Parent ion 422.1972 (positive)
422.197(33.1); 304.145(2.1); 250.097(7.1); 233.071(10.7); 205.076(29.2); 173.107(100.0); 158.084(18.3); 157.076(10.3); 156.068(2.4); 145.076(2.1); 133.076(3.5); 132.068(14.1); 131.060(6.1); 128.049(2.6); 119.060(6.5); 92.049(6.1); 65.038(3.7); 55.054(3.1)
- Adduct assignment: [M+H]+
- Which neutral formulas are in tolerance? C26H23N5O (-0.8 ppm), C13H27F4N7O2S (+3.8 ppm), C17H29ClF5N3O (-4.8 ppm); 57 CHNOPSFCl formulas within 5 ppm
- Which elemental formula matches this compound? C26H23N5O
- What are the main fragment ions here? 250.097 C15H12N3O+; 233.071 C15H9N2O+; 205.076 C14H9N2+; 173.107 C11H13N2+; 158.084 C10H10N2+; 157.076 C10H9N2+; 132.068 C8H8N2+; 119.060 C7H7N2+
- Suggested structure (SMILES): CC(C)C(NC(=O)c1cc(-c2cccnc2)nc2ccccc12)c1nc2ccccc2[nH]1
- Instrument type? Orbitrap ID-X, MSn scans merged into one pseudo-MS2
- Collision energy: NCE 20/30/40/45/60 merged
